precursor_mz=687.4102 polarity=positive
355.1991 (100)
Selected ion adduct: [2M+Na]+
What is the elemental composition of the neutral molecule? C19H28N2O3
Deduce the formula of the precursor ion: C38H56N4NaO6+
Instrument: Bruker timsTOF Pro 2
Which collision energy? 60 eV
Collision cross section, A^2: 277.7
